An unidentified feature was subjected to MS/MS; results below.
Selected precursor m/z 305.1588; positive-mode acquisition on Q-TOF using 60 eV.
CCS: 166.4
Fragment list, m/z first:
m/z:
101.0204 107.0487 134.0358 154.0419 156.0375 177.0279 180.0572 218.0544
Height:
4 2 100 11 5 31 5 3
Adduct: [M+H]+
Formula: C13H19F3N4O
Smiles: Cn1ncc(C(=O)NCCN2CCCCC2)c1C(F)(F)F
